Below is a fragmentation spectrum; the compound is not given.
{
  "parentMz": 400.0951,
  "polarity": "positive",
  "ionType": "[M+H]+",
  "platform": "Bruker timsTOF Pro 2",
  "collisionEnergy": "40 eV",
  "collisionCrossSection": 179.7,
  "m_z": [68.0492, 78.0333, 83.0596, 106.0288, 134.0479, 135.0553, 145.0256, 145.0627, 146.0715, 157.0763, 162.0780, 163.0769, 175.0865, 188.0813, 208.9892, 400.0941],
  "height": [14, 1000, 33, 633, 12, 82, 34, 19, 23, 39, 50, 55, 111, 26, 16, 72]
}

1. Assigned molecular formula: C17H16F3N3O3S
2. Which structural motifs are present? amide; sulfonamide; benzene ring; pyridine; pyrrolidine; trifluoromethyl
3. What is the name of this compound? N-[1-(pyridine-2-carbonyl)pyrrolidin-3-yl]-2-(trifluoromethyl)benzene-1-sulfonamide
4. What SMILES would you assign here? N1(C(=O)c2ccccn2)CCC(NS(=O)(=O)c2ccccc2C(F)(F)F)C1
